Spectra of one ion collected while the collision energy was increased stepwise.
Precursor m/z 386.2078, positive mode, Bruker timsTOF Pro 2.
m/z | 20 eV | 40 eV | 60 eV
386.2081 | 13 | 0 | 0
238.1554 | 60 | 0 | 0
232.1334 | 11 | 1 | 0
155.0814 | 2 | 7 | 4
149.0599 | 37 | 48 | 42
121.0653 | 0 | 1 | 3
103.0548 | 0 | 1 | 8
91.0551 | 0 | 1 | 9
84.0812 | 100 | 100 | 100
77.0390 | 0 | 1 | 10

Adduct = [M+H]+
Fragments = 238.1554 C12H20N3O2+; 232.1334 C14H18NO2+; 149.0599 C9H9O2+; 84.0812 C5H10N+; 77.0390 C6H5+
Formula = C21H27N3O4
Smiles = CCc1ccc(O)c(C(=O)N2CCCCC2c2nnc(C3CCOCC3)o2)c1
Name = 4-ethyl-2-{2-[5-(oxan-4-yl)-1,3,4-oxadiazol-2-yl]piperidine-1-carbonyl}phenol
